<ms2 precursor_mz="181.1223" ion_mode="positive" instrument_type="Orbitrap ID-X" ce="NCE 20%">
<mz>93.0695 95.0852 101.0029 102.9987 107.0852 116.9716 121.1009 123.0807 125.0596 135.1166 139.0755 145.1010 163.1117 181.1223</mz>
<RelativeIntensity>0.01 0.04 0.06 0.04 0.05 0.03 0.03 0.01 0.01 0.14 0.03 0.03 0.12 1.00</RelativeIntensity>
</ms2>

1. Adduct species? [M+H]+
2. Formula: C11H16O2
3. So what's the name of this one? Dihydroactinidiolide
4. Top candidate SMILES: CC1(C)CCCC2(C)OC(=O)C=C12
5. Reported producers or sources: Nicotiana tabacum, Vitis vinifera, Centipeda minima, Actinidia polygama and 2 more
